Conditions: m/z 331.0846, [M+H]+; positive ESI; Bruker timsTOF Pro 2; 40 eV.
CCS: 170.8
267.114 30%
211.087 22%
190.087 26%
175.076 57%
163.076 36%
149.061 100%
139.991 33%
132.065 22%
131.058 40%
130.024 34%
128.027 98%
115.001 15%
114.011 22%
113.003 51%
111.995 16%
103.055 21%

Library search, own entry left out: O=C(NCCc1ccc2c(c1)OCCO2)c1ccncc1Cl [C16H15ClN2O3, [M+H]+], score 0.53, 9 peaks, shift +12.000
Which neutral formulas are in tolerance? C17H15ClN2O3 (+0.6 ppm), C15H11F5N2O (-5.5 ppm), C11H13F2N6O2P (-9.8 ppm); 82 CHNOPSFCl formulas within 10 ppm
Which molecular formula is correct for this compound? C17H15ClN2O3
What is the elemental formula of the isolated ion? C17H16ClN2O3+
Groups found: amide; benzene ring; pyridine; aryl chloride
Predicted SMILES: O=C(NC1CC1c1ccc2c(c1)OCCO2)c1ccncc1Cl
